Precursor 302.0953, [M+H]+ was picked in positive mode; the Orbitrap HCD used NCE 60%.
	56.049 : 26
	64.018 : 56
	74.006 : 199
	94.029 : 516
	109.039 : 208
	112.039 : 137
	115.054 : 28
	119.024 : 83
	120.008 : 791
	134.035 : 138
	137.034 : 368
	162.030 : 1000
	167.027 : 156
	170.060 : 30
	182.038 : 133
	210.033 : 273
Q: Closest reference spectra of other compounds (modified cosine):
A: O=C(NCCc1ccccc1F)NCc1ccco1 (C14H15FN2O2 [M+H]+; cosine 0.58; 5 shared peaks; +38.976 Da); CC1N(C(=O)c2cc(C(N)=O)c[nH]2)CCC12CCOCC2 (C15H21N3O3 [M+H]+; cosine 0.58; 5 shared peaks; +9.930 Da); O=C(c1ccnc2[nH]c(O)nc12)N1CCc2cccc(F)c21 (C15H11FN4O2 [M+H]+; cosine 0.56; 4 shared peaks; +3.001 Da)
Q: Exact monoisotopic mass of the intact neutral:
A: 301.0885
Q: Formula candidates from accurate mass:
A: C15H15N3O2S (-1.6 ppm), C12H13F2N3O4 (+2.0 ppm), C15H12F5N (-3.2 ppm), C10H18F3N3S2 (-4.7 ppm), C9H21Cl2N5S (-4.8 ppm); 23 CHNOPSFCl formulas within 5 ppm
Q: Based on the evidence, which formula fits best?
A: C15H15N3O2S
Q: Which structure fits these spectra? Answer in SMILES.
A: c12[nH]c(SC)nc(=O)c1C(c1ccc(C)cc1)CC(=O)N2
